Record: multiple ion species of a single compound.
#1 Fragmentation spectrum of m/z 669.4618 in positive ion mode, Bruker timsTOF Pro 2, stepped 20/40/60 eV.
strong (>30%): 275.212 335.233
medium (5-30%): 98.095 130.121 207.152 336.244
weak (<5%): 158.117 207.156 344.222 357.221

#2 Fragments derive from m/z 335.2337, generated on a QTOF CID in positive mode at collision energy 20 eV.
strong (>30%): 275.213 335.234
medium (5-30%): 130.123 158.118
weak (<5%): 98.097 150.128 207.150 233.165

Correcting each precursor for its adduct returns 334.2273 from 669.4618 as [2M+H]+, 334.2264 from 335.2337 as [M+H]+.
{"formula": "C19H30N2O3", "fragments": "from the [2M+H]+ precursor, 335.233 C19H31N2O3+; 275.212 C17H27N2O+; 158.117 C8H16NO2+; 130.121 C7H16NO+; 98.095 C6H12N+", "smiles": "C(NCC(=O)Nc1c(C)cccc1C(C)C)(C(=O)OC)C(C)(C)C"}
